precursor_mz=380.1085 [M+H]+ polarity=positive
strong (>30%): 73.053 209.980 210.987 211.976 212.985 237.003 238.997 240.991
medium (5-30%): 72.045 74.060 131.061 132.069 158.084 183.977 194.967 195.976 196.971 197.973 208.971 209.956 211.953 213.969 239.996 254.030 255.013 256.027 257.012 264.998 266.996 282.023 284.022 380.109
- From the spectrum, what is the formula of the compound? C16H22BrN5O
- SMILES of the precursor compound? CCC(C)(C)NC(=O)C(C)n1cc(-c2cncc(Br)c2C)nn1
- Give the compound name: 2-[4-(5-bromo-4-methylpyridin-3-yl)-1H-1,2,3-triazol-1-yl]-N-(2-methylbutan-2-yl)propanamide
- MS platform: Bruker timsTOF Pro 2
- Which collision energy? 40 eV
- Collision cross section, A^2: 192.5
